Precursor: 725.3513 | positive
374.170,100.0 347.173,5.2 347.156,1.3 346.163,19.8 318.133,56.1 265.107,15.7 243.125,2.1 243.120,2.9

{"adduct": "[2M+Na]+", "formula": "C18H21N7O", "smiles": "Cn1cnc2cc(C(=O)N3CCCC3Cn3cc(C4CC4)nn3)cnc21", "instrument": "Bruker timsTOF Pro 2", "collision_energy": "60 eV", "ccs": "262.9"}
